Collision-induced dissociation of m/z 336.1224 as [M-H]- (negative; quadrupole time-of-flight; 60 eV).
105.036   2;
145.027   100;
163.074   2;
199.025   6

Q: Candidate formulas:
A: C18H18F3NO2 (+2.1 ppm), C16H23N3OS2 (+4.2 ppm), C13H19N7O2S (-7.2 ppm), C8H22F2N5O5P (-8.9 ppm), C8H22ClF2N7OS (+10.0 ppm); 60 CHNOPSFCl formulas within 10 ppm
Q: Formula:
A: C18H18F3NO2
Q: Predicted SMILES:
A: COCc1ccc(C(=O)NC(C)c2cccc(C(F)(F)F)c2)cc1
